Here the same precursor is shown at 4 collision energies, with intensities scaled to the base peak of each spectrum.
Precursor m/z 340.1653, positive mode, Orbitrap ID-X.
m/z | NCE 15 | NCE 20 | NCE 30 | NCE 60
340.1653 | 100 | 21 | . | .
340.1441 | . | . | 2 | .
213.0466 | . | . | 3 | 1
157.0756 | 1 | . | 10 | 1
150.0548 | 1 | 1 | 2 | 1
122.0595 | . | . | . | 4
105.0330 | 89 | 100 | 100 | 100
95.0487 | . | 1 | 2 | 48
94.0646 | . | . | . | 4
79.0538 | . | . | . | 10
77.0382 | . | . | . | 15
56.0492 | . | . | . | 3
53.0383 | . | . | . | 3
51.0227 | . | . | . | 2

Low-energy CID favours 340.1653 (C19H22N3O3+), whereas high-energy CID favours 105.0330 (C7H5O+).
1. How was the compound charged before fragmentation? [M+H]+
2. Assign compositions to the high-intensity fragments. 105.0330 C7H5O+; 77.0382 C6H5+
3. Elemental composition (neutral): C19H21N3O3
4. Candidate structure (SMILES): CCc1cc(C(=O)N2CCN(C(=O)c3ccccc3)CC2)cc(=O)[nH]1
